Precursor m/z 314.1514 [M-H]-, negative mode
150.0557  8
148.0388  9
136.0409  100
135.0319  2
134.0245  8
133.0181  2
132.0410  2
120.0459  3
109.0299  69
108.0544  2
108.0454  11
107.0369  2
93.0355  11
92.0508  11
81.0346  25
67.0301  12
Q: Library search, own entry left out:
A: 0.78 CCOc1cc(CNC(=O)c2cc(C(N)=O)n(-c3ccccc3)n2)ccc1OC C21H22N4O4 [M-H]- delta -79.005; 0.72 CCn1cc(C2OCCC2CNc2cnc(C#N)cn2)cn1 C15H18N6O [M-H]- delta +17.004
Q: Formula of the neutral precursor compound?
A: C17H21N3O3
Q: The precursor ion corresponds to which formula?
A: C17H20N3O3-
Q: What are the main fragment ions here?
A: 150.0557 C8H8NO2-; 148.0388 C8H6NO2-; 93.0355 C6H5O-; 67.0301 C3H3N2-
Q: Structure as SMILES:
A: c1(OC2CCCC2)cc(CNC(=O)c2cn[nH]c2)ccc1OC
Q: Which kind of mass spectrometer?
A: Bruker timsTOF Pro 2
Q: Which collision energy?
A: 60 eV
Q: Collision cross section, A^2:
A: 179.3
